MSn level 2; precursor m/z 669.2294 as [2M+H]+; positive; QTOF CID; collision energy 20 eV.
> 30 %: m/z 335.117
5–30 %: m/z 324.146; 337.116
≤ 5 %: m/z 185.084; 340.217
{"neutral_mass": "334.1100", "formula": "C15H18N4O3S", "fragments": "335.117 C15H19N4O3S+", "rdbe": "9"}
